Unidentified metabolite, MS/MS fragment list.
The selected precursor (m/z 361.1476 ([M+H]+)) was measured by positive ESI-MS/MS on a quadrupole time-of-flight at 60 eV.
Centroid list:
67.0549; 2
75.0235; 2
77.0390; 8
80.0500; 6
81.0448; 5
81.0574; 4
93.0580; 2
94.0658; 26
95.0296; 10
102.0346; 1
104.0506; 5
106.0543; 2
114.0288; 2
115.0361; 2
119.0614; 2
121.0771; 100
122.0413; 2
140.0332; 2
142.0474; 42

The [M+H]+ assignment implies a neutral mass of 361.1476 - 1.0073 = 360.1403 Da.
Mass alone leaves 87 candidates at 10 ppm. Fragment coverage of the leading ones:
C11H18F2N10S -0.4 ppm, 100%
C9H20F3N8O2P +1.2 ppm, 100%
C18H18F2N4O2 +1.5 ppm, 100%
C15H19F3N4O3 -1.7 ppm, 100%
C10H17FN10O4 -4.2 ppm, 100%
Fragment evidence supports C18H18F2N4O2 and C11H18F2N10S equally; accepted formula C18H18F2N4O2 at +1.5 ppm with RDBE 11.
Consistent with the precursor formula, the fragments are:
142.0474 C7H6F2N+, loss of C11H13N3O2
95.0296 C6H4F+, loss of C12H15FN4O2
81.0448 C4H5N2+, loss of C14H14F2N2O2
80.0500 C5H6N+, loss of C13H13F2N3O2
77.0390 C6H5+, loss of C12H14F2N4O2; phenyl
Which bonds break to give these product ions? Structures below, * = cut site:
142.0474 *CN(*)c1ccc(F)cc1F
The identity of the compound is O=C(NC1CCc2[nH]ncc2C1)C1CC(=O)N(c2ccc(F)cc2F)C1, formula C18H18F2N4O2.
